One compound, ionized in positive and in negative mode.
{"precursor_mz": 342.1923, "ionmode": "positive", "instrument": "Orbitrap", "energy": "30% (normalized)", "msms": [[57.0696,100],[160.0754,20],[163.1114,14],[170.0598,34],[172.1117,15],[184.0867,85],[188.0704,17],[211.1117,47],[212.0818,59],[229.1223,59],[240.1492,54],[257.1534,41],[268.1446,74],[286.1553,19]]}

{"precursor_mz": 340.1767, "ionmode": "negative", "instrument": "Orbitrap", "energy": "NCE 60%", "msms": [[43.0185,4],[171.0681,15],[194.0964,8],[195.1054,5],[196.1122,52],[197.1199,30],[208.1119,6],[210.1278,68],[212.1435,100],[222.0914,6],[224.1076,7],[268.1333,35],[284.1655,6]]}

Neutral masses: 341.1850 from 342.1923 as [M+H]+; 341.1840 from 340.1767 as [M-H]-.
1. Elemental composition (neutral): C18H23N5O2
2. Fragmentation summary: from the [M+H]+ precursor, 257.1534 C17H21O2+, 229.1223 C15H17O2+, 211.1117 C15H15O+, 184.0867 C11H10N3+, 57.0696 C4H9+
3. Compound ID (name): ethyl 7-(4-tert-butylphenyl)-5-methyl-4,7-dihydrotetraazolo[1,5-a]pyrimidine-6-carboxylate
4. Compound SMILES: CCOC(=O)C1=C(C)Nc2nnnn2C1c1ccc(C(C)(C)C)cc1
